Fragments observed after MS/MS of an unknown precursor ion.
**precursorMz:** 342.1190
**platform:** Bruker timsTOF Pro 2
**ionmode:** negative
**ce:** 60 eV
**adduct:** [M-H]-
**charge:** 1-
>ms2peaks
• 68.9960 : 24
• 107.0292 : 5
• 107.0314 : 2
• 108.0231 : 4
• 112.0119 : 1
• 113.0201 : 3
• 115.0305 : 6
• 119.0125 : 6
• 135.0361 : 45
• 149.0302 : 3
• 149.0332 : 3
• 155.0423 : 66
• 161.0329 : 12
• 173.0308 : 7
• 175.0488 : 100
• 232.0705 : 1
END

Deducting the [M-H]- adduct from the precursor gives 342.1190 + 1.0073 = 343.1263 Da.
A 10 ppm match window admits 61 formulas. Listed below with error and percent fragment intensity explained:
C15H20F2N3O2P +0.5 ppm, 92%
C14H16F3N5O2 +1.9 ppm, 100%
C10H18N9O3P -2.2 ppm, 89%
C12H21N7OS2 +4.0 ppm, 91%
C14H19F2N5OS -4.6 ppm, 92%
Fragment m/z 68.9960 (CF3-) is derivable from C14H16F3N5O2 only; C15H20F2N3O2P lacks the atoms for it.
Fragment-based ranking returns C14H16F3N5O2; error = +1.9 ppm, RDBE = 8.
Fragment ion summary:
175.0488 C7H6F3N2-, loss of C7H9N3O2
161.0329 C6H4F3N2-, loss of C8H11N3O2
155.0423 C7H5F2N2-, loss of C7H10FN3O2
115.0305 C7H3N2-, loss of C7H12F3N3O2
68.9960 CF3-, loss of C13H15N5O2
Solution: N-[(1H-imidazol-4-yl)methyl]-N-methyl-2-[3-(trifluoromethyl)-1H,4H,6H,7H-pyrano[4,3-c]pyrazol-1-yl]acetamide (C14H16F3N5O2), SMILES O=C(Cn1nc(C(F)(F)F)c2c1CCOC2)N(C)Cc1c[nH]cn1.
